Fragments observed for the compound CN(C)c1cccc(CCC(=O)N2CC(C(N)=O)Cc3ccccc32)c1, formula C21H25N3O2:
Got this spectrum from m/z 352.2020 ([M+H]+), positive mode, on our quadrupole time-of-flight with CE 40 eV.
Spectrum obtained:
strong (>30%): 176.1074 [C11H14NO+] 148.1124 [C10H14N+] 134.0967 [C9H12N+]
medium (5-30%): 160.0762 [C10H10NO+] 133.0890 [C9H11N+] 132.0812 [C9H10N+]
weak (<5%): 118.0654 [C8H8N+]
CCS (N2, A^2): 180.1
